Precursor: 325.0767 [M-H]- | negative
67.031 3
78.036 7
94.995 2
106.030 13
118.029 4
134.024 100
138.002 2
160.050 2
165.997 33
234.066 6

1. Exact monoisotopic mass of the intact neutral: 326.0837
2. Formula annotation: C16H14N4O2S
3. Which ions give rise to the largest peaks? 165.997 C7H4NO2S-; 106.030 C6H4NO-; 78.036 C5H4N-
4. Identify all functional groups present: amide; benzene ring; pyridine; pyrazole
5. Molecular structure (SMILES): CS(=O)c1ccc(NC(=O)c2cc(-n3cccn3)ccn2)cc1
6. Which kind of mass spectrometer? Bruker timsTOF Pro 2
7. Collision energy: 60 eV
8. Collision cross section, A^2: 183.4
